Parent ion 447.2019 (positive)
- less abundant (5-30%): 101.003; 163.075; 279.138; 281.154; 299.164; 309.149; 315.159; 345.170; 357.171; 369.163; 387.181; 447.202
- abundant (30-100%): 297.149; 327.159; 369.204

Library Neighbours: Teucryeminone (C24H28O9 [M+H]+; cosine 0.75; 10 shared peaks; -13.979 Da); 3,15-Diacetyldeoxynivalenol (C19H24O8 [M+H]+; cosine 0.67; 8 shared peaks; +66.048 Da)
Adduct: [M+H]+
Candidate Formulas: C25H34O3S2 (-0.7 ppm), C24H30O8 (+1.2 ppm), C14H31FN6O7S (-2.9 ppm); 92 CHNOPSFCl formulas within 5 ppm
Formula: C24H30O8
Fragments: 387.181 C22H27O6+; 369.204 C23H29O4+; 327.159 C20H23O4+; 309.149 C20H21O3+; 299.164 C19H23O3+; 297.149 C19H21O3+; 281.154 C19H21O2+; 163.075 C10H11O2+
Class: Dicarboxylic acids and derivatives
Np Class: Terpenoids / Diterpenoids
Groups: ester; ketone; furan; epoxide
Smiles: CC(=O)OCC12C(=O)CC(C)C3(CC(c4ccoc4)OC3OC(C)=O)C1CCCC21CO1
Name: Gnaphalidin
Reported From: Teucrium gnaphalodes
Instrument: Orbitrap ID-X
Collision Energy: NCE 15%
